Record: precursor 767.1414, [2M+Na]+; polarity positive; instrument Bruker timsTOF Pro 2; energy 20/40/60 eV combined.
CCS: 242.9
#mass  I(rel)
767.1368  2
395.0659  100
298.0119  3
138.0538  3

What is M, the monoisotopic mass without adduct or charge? 372.0755
What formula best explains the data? C16H15F3N2O3S
What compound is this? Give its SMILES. O=C(O)C1CCCN1C(=O)CCc1nc2cc(C(F)(F)F)ccc2s1
Compound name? 1-{3-[5-(trifluoromethyl)-1,3-benzothiazol-2-yl]propanoyl}pyrrolidine-2-carboxylic acid
